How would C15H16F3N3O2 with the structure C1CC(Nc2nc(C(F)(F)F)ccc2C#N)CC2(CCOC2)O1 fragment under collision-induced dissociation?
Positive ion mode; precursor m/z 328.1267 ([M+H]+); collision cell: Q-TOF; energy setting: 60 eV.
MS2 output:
67.0547;22 (C5H7+)
77.0392;100
79.0547;47 (C6H7+)
91.0548;48 (C7H7+)
93.0702;25 (C7H9+)
95.0859;24 (C7H11+)
105.0703;17 (C8H9+)
118.0406;23
126.0156;20
144.0561;49 (C8H6N3+)
151.0109;23
153.0263;38 (C7H3F2N2+)
168.0435;54
171.0170;81 (C7H2F3N2+)
174.0467;41 (C9H5FN3+)
180.0369;29 (C8H4F2N3+)
193.0546;17
194.0611;46
197.0514;18
217.0576;19
